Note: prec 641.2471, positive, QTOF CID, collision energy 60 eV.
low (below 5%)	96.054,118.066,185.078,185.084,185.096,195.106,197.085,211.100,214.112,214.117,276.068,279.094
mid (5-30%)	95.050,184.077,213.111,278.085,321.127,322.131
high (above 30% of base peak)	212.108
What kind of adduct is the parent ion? [2M+H]+. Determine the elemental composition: C16H20N2O3S. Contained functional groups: amide, sulfonamide, benzene ring. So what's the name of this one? 1-(cyclopent-1-ene-1-carbonyl)-N,N-dimethyl-2,3-dihydro-1H-indole-6-sulfonamide. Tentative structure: CN(C)S(=O)(=O)c1ccc2c(c1)N(C(=O)C1=CCCC1)CC2.
